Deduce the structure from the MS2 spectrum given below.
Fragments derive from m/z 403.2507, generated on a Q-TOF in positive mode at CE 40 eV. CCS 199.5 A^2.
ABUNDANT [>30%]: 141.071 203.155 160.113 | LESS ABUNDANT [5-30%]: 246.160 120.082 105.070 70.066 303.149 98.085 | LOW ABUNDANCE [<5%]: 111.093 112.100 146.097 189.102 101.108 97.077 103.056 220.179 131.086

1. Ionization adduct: [M+H]+
2. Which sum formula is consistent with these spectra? C25H30N4O
3. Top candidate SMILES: CN1CCN(CC(NC(=O)NCc2ccc3ccccc3c2)c2ccccc2)CC1
